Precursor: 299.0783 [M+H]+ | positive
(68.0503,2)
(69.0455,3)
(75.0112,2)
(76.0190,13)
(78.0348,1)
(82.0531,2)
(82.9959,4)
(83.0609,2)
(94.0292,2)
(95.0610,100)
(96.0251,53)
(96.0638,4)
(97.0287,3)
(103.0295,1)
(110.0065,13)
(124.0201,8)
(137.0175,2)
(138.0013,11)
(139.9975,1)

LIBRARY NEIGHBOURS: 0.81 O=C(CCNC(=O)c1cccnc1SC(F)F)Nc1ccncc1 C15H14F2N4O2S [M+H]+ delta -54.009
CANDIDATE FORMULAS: C8H15ClF4N2O3 (+1.0 ppm), C12H12F2N4OS (+3.5 ppm), C6H14F4N4O3S (-4.2 ppm), C9H10F4N4O3 (+7.1 ppm), C16H14ClF3 (-8.7 ppm); 50 CHNOPSFCl formulas within 10 ppm
FORMULA: C12H12F2N4OS
FRAGMENTS: 138.0013 C6H4NOS+, 110.0065 C5H4NS+, 69.0455 C3H5N2+
SMILES: O=C(NCCc1ncc[nH]1)c1cccnc1SC(F)F
INSTRUMENT: Bruker timsTOF Pro 2
COLLISION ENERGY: 60 eV
